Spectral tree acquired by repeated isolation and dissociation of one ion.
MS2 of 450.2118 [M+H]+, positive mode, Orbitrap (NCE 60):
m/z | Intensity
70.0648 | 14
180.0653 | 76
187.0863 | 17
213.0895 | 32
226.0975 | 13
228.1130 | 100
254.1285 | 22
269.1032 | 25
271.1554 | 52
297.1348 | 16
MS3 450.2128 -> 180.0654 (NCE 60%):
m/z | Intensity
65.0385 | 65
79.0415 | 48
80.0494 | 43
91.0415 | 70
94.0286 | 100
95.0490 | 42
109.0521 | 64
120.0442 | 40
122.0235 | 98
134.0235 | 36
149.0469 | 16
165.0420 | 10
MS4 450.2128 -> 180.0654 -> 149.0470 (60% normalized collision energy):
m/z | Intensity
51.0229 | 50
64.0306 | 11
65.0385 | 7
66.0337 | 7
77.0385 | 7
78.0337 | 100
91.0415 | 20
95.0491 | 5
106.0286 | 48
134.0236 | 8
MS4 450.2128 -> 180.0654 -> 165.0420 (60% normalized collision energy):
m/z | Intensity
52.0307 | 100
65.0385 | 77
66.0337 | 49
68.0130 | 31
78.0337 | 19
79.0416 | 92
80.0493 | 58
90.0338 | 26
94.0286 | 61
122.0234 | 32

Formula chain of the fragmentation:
C24H28N5O4+ -(C15H18N4O)-> C9H10NO3+ -(CH3O)-> C8H7NO2+
C24H28N5O4+ -(C15H18N4O)-> C9H10NO3+ -(CH3)-> C8H7NO3+
1. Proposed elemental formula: C24H27N5O4
2. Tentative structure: n1nc(-c2ccc(OC)cc2)ccc1N1CCN(C(=O)Nc2cc(OC)cc(OC)c2)CC1
